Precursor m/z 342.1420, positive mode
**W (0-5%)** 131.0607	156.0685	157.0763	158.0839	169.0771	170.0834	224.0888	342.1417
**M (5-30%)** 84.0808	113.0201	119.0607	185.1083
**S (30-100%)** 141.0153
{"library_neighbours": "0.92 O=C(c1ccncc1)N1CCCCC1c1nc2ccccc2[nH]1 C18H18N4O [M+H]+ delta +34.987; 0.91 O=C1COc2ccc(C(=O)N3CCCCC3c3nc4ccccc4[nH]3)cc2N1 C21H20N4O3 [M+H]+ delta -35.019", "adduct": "[M+H]+", "neutral_mass": "341.1340", "candidate_formulas": "C21H21ClFN (+0.2 ppm), C13H25ClFN3O2S (+2.1 ppm), C19H17F2N3O (+2.2 ppm), C12H25FN3O3PS (+2.6 ppm), C15H26Cl2FNO2 (+6.6 ppm); 55 CHNOPSFCl formulas within 10 ppm", "formula": "C19H17F2N3O", "diagnostic_ions": "84.0808 = tetrahydropyridinium (piperidine type)", "groups": "amide; benzene ring; piperidine; imidazole; aryl fluoride", "smiles": "O=C(c1ccc(F)c(F)c1)N1CCCCC1c1nc2ccccc2[nH]1", "instrument": "Bruker timsTOF Pro 2", "collision_energy": "40 eV", "ccs": "180.4"}
